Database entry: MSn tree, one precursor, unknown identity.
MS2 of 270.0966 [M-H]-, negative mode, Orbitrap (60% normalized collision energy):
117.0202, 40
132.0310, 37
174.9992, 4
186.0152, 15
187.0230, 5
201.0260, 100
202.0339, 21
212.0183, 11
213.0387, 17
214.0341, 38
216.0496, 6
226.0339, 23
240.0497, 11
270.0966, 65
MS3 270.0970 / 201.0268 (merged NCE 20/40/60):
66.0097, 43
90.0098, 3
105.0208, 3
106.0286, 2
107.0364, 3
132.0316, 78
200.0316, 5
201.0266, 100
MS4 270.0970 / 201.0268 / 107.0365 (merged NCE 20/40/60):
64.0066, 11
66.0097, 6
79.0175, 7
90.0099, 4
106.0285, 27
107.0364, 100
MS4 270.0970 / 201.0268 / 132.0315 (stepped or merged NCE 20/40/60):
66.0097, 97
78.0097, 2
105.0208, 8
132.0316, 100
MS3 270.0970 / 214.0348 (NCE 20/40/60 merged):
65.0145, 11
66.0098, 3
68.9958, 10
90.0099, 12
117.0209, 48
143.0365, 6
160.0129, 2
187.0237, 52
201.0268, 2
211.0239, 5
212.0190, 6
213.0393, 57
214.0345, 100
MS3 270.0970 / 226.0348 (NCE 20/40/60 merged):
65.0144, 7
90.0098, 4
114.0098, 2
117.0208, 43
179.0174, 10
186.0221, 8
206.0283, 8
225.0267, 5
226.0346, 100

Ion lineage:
C11H11F3N5-, minus C4H8 gives C7H3F3N5-
C11H11F3N5-, minus C3H8 gives C8H3F3N5-
Question: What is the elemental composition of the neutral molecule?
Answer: C11H12F3N5
Question: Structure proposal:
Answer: c12nc[nH]c1c(N1CCCCC1)nc(C(F)(F)F)n2
